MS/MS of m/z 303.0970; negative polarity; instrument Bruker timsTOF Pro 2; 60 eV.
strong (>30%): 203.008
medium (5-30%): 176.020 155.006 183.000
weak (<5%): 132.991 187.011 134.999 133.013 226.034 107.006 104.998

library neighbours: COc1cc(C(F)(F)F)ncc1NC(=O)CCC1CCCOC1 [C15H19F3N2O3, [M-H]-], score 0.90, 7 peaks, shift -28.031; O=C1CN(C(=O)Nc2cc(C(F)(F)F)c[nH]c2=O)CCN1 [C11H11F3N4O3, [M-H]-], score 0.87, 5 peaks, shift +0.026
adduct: [M-H]-
neutral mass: 304.1035
formula: C13H15F3N2O3
smiles: C1CCOCC1C(=O)Nc1cnc(C(F)(F)F)cc1OC
